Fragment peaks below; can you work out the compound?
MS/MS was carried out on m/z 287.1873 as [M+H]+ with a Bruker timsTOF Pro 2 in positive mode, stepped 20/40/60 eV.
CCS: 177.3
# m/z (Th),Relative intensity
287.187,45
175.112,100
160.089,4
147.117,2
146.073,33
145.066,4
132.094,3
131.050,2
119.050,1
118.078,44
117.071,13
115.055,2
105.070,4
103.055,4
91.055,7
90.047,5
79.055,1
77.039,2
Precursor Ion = C16H23N4O+
Formula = C16H22N4O
Groups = amide; benzene ring
Name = N-(4-ethyl-4H-1,2,4-triazol-3-yl)-4-(2-methylbutan-2-yl)benzamide
Smiles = CCn1cnnc1NC(=O)c1ccc(C(C)(C)CC)cc1
